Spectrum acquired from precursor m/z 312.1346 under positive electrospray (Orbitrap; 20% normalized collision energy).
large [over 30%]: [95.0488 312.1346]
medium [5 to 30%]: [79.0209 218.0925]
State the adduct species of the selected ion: [M+H]+
Provide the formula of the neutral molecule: C17H17N3O3
Major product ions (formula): 218.0925 C11H12N3O2+, 95.0488 C6H7O+
Output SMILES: CCn1nc(C(=O)NC(C)c2ccco2)c2ccccc2c1=O
